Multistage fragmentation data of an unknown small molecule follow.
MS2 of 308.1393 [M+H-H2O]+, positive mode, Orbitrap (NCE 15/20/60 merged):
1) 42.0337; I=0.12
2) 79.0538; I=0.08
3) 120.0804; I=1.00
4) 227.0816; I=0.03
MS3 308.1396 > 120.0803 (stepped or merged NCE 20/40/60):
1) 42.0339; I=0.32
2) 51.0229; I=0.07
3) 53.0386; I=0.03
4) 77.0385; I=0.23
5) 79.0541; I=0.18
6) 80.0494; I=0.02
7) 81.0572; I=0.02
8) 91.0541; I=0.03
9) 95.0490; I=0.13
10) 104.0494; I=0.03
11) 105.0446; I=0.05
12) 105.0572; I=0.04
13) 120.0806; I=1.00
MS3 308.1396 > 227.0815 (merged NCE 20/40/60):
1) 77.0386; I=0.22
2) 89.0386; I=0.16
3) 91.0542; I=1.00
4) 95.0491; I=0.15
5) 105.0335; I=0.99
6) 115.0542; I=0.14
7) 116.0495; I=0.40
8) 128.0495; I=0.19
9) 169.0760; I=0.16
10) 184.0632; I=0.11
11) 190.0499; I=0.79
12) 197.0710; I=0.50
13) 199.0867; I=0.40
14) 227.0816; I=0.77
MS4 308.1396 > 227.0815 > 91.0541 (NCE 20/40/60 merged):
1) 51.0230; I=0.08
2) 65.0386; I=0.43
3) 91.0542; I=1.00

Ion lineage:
C18H18N3O2+ -(C10H8N2O2)-> C8H10N+
C18H18N3O2+ -(C5H7N)-> C13H11N2O2+ -(C6H4N2O2)-> C7H7+
1. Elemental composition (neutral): C18H19N3O3
2. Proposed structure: Cn1cccc1C(O)CCNC(=O)c1cc(-c2ccccc2)on1
